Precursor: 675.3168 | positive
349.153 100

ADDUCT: [2M+Na]+
FORMULA: C19H22N2O3
PRECURSOR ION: C38H44N4NaO6+
INSTRUMENT: Bruker timsTOF Pro 2
COLLISION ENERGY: 60 eV
CCS: 267.7
